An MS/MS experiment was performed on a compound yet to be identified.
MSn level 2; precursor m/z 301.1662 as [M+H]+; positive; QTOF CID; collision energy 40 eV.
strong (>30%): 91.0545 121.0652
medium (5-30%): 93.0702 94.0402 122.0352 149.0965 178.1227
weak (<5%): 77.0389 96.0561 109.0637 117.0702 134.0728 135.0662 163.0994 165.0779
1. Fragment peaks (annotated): 178.1227 C11H16NO+; 149.0965 C10H13O+; 135.0662 C6H7N4+; 122.0352 C5H4N3O+; 121.0652 C8H9O+; 94.0402 C4H4N3+; 93.0702 C7H9+; 91.0545 C7H7+
2. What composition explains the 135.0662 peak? C6H7N4+
3. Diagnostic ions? 91.0545 = benzyl/tropylium; 77.0389 = phenyl
4. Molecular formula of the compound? C16H20N4O2
5. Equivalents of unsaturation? 9
6. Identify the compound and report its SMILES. COc1ccccc1CC(C)N(C)C(=O)c1nccnc1N
